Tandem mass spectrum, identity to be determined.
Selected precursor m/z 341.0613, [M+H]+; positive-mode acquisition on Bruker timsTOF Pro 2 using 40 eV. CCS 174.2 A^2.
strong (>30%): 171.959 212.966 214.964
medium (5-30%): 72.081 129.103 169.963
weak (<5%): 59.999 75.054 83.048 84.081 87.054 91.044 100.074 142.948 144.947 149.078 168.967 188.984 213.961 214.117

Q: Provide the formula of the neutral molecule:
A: C13H17BrN4O2
Q: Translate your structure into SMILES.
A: Cc1nc(NC(=O)NCC(=O)NCC2CC2)ccc1Br
